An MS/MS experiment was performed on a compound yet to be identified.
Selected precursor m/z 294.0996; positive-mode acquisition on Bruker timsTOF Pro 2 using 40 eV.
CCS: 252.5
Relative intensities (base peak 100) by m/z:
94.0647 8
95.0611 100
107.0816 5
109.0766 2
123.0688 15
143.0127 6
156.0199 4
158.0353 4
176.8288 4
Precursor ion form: [M+H]+. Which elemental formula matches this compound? C14H16ClN3O2. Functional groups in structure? amide; methoxy; benzene ring; pyrazole; aryl chloride. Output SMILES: COc1cc(NC(=O)CCc2cnn(C)c2)ccc1Cl. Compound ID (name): N-(4-chloro-3-methoxyphenyl)-3-(1-methyl-1H-pyrazol-4-yl)propanamide.
